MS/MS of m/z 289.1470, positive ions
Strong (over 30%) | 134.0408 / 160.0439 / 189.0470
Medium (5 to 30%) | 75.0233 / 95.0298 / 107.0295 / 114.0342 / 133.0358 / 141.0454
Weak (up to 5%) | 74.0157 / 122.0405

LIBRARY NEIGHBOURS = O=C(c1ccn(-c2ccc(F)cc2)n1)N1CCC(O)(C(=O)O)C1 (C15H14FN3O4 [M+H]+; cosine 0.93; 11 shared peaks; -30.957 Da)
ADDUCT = [M+H]+
FORMULA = C15H17FN4O
FRAGMENTS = 189.0470 C10H6FN2O+, 160.0439 C9H5FN2+, 95.0298 C6H4F+, 75.0233 C6H3+
NAME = 1-(2-fluorophenyl)-N-methyl-N-(pyrrolidin-3-yl)-1H-pyrazole-3-carboxamide
SMILES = CN(C(=O)c1ccn(-c2ccccc2F)n1)C1CCNC1
INSTRUMENT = Bruker timsTOF Pro 2
COLLISION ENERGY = 60 eV
